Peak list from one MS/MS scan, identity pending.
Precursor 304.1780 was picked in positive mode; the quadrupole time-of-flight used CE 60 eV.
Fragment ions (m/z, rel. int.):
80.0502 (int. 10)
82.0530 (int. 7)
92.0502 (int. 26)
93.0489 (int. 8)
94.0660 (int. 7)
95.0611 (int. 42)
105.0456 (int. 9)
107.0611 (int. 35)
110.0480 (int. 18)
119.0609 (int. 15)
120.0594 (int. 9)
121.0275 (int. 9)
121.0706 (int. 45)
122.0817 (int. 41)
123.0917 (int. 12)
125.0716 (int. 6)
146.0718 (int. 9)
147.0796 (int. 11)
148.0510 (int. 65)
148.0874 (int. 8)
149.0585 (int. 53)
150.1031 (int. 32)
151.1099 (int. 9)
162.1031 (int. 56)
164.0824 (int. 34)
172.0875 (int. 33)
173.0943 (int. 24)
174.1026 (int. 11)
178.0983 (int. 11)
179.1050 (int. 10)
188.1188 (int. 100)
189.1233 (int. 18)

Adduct [M+H]+ -> M = 304.1780 - 1.0073 = 303.1707 Da
Against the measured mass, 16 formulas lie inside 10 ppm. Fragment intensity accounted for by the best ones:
C12H22FN5O3 +0.2 ppm, 39%
C15H21N5O2 +4.0 ppm, 92%
C12H25N5O2S -7.2 ppm, 41%
C10H19F2N9 -8.0 ppm, 83%
C20H21N3 -9.3 ppm, 58%
Scoring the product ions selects C15H21N5O2 (mass error +4.0 ppm, RDBE 8).
Fragment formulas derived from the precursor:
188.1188 C11H14N3+, loss of C4H8N2O2
162.1031 C9H12N3+, loss of C6H10N2O2
148.0510 C7H6N3O+, loss of C8H16N2O
107.0611 C6H7N2+, loss of C9H15N3O2
95.0611 C5H7N2+, loss of C10H15N3O2
Bond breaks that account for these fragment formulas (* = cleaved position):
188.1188 *C1CC(*)N(c2ccnc(C(C)C)n2)C1
148.0510 *C1CC(c2nnc(C)o2)N(*)C1
These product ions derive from COC1CC(c2nnc(C)o2)N(c2ccnc(C(C)C)n2)C1, molecular formula C15H21N5O2.
